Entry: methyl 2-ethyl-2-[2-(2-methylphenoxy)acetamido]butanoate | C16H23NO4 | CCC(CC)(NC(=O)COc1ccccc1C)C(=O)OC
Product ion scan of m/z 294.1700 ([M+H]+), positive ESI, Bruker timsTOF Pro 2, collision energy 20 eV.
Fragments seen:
86.097,"5.0"
98.097,"12.4"
121.065,"9.1"
130.123,"2.2"
206.155,"21.5"
234.150,"100.0"
